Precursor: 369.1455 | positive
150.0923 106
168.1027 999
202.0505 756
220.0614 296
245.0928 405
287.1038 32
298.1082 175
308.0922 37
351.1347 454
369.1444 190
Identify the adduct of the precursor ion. [M+H]+. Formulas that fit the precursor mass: C20H20N2O5 (+2.7 ppm), C9H24F3N6O2PS (+3.0 ppm), C10H18F6N6O2 (-3.6 ppm), C13H23ClF2N6S (+5.6 ppm), C15H29ClN2O2S2 (+6.3 ppm); 99 CHNOPSFCl formulas within 10 ppm. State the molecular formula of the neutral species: C20H20N2O5. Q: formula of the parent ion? C20H21N2O5+. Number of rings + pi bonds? 12. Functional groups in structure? amide; methoxy; benzene ring; pyridine; morpholine; furan. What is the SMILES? COc1ccc2c(O)c(C(=O)N3CCOC(c4ccc(C)o4)C3)cnc2c1. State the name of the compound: 7-methoxy-3-[2-(5-methylfuran-2-yl)morpholine-4-carbonyl]quinolin-4-ol. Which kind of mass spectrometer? Bruker timsTOF Pro 2. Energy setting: 20 eV. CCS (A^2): 185.9.
